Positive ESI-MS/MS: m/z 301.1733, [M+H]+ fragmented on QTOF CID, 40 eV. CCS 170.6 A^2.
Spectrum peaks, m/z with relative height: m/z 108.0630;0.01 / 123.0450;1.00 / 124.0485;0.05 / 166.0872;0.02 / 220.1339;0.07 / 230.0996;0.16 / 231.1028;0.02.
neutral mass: 300.1649
precursor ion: C15H23F2N2O2+
fragments: 230.0996 C11H14F2NO2+, 220.1339 C13H18NO2+, 123.0450 C7H7O2+
formula: C15H22F2N2O2
rdbe: 5
groups: amide; tertiary amine; piperazine; furan
smiles: CCC1CN(C(=O)c2occ(C)c2C)CCN1CC(F)F
